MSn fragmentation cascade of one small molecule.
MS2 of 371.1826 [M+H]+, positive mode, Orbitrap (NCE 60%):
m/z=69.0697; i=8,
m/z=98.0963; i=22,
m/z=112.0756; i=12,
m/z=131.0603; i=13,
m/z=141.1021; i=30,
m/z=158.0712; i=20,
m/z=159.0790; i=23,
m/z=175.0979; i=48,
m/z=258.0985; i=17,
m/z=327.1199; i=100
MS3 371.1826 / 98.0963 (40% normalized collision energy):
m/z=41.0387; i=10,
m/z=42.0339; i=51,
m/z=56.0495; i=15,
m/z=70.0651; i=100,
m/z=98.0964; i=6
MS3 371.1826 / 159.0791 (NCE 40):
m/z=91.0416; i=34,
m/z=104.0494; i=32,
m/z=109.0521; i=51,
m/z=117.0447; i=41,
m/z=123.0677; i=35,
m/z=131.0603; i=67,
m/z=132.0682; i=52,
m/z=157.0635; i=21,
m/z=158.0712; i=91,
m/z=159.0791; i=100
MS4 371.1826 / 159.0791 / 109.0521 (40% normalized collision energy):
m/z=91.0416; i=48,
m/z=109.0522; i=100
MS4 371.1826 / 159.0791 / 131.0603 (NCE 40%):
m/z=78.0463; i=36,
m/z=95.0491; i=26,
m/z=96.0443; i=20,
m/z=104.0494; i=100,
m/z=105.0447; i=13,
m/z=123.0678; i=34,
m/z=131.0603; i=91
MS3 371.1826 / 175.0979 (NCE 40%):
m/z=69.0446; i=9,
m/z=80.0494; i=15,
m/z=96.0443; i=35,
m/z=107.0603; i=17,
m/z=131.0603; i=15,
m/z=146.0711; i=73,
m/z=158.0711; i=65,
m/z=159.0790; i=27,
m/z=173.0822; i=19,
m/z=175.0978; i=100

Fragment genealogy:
C18H23N6O3+, minus C12H11N5O3 gives C6H12N+
C18H23N6O3+, minus C9H14N3O3 gives C9H9N3+, minus CH2N gives C8H7N2+
C18H23N6O3+, minus C9H12N2O3 gives C9H11N4+
What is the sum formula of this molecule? C18H22N6O3. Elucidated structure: CCC1(CC)NC(=O)N(CC(=O)NCc2ccnc(-n3ccnc3)c2)C1=O.
